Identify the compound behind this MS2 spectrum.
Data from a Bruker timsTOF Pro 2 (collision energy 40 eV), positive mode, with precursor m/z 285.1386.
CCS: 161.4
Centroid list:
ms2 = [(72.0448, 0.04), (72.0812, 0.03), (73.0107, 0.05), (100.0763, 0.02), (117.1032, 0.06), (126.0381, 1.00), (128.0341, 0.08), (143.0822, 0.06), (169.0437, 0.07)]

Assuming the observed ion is [M+H]+, M is 285.1386 - 1.0073 = 284.1313 Da.
Formula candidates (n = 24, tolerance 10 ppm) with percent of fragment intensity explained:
C12H20N4O2S +2.2 ppm, 100%
C9H18F2N4O4 +6.0 ppm, 91%
C14H18F2N2O2 -8.1 ppm, 91%
Looks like C12H20N4O2S is the answer: fragments fit, +2.2 ppm, RDBE 5.
The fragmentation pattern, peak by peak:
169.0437 C7H9N2OS+, loss of C5H12N2O
143.0822 C6H11N2O2+, loss of C6H10N2S
126.0381 C6H8NS+, loss of C6H13N3O2
117.1032 C5H13N2O+, loss of C7H8N2OS
72.0812 C4H10N+, loss of C8H11N3O2S
72.0448 C3H6NO+, loss of C9H15N3OS
Substructures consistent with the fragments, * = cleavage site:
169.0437 *C(=O)NC(C)c1nc(C)cs1
143.0822 *C(=O)NC(C)C(=O)N(C)C
126.0381 *C(C)c1nc(C)cs1
117.1032 *NC(C)C(=O)N(C)C
Best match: (2S)-N,N-dimethyl-2-({[1-(4-methyl-1,3-thiazol-2-yl)ethyl]carbamoyl}amino)propanamide (C12H20N4O2S), SMILES Cc1csc(C(C)NC(=O)NC(C)C(=O)N(C)C)n1
